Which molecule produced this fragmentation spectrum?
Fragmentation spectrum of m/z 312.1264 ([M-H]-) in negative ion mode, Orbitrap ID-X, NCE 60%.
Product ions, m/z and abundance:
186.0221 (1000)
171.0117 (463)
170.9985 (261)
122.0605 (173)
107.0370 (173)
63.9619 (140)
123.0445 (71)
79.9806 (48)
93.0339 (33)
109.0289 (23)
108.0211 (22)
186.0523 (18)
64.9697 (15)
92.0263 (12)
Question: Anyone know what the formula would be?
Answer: C15H23NO4S
Question: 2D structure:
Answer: COc1cccc(S(=O)(=O)NCC(O)C2CCCCC2)c1
